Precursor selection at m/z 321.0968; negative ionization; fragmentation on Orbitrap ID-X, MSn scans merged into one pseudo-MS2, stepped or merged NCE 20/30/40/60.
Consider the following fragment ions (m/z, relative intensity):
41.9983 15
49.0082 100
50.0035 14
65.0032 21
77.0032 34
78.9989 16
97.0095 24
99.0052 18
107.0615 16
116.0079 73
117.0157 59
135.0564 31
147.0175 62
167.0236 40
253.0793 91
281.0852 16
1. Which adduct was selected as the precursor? [M-H]-
2. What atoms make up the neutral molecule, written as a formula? C12H14F4N4O2
3. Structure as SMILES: Cc1cc(C)n(CC(=O)N2N=C(C(F)F)CC2(O)C(F)F)n1
